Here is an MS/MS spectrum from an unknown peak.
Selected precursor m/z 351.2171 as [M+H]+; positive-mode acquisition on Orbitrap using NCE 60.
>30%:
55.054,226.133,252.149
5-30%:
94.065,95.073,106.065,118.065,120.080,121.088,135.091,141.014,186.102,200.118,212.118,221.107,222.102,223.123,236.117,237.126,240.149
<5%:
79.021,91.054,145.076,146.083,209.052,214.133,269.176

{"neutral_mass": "350.2107", "precursor_ion": "C21H27N4O+", "fragments": "252.149 C16H18N3+; 240.149 C15H18N3+; 226.133 C14H16N3+; 222.102 C14H12N3+; 121.088 C8H11N+; 120.080 C8H10N+; 95.073 C6H9N+; 55.054 C4H7+", "formula": "C21H26N4O", "rdbe": "11", "groups": "amide; aniline nitrogen; benzene ring; piperidine; pyrimidine", "smiles": "C1CCC(c2ccnc(Nc3ccccc3C)n2)CN1C(=O)C1CCC1"}
